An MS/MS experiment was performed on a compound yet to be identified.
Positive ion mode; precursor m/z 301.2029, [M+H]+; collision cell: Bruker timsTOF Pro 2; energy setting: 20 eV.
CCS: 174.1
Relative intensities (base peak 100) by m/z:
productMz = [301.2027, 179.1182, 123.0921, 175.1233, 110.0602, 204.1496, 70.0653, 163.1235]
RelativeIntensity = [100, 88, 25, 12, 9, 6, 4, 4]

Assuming [M+H]+, subtracting the adduct gives 301.2029 - 1.0073 = 300.1956 Da for the neutral.
10 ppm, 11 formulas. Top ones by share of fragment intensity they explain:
C14H25FN4O2 -1.8 ppm, 88%
C17H24N4O +2.0 ppm, 100%
C15H29N2O2P -3.5 ppm, 88%
C10H21FN10 +7.2 ppm, 34%
C14H28N4OS -9.2 ppm, 88%
Top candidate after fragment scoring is C17H24N4O at +2.0 ppm with RDBE 8.
Main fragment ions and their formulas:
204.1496 C12H18N3+, loss of C5H7NO
179.1182 C10H15N2O+, loss of C7H10N2
175.1233 C11H15N2+, loss of C6H10N2O
163.1235 C10H15N2+, loss of C7H10N2O
123.0921 C7H11N2+, loss of C10H14N2O
110.0602 C6H8NO+, loss of C11H17N3
70.0653 C4H8N+, loss of C13H17N3O; pyrrolinium (proline/pyrrolidine immonium)
Confirmed: Cc1nc(CN2CCCC2c2nc3c([nH]2)CCCC3)oc1C (C17H24N4O).
